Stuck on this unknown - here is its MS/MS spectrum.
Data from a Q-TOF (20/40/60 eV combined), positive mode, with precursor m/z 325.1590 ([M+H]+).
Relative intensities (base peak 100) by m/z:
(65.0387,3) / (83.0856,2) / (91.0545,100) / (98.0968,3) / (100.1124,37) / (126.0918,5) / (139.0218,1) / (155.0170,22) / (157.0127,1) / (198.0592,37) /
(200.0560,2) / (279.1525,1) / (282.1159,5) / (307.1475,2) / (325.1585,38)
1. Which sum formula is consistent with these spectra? C16H24N2O3S
2. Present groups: amide; sulfonamide; benzene ring; piperidine
3. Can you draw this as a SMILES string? Cc1cccc(S(=O)(=O)NC(C)C(=O)N2CCCCC2C)c1
4. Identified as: 3-methyl-N-[1-(2-methylpiperidin-1-yl)-1-oxopropan-2-yl]benzene-1-sulfonamide
